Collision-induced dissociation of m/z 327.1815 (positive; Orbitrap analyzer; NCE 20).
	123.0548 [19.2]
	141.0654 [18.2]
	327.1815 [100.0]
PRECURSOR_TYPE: [M+H]+
Uncharged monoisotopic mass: 326.1743
Molecular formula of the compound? C18H22N4O2
Fragment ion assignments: 123.0548 C6H7N2O+
functional_groups: amide; lactam; benzene ring; pyrazole
Output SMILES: c1cc(C(=O)Nc2ccc3c(c2)CCC(=O)N3CCC)nn1CC
Proper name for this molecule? 1-ETHYL-N-(2-OXO-1-PROPYL-1,2,3,4-TETRAHYDROQUINOLIN-6-YL)-1H-PYRAZOLE-3-CARBOXAMIDE
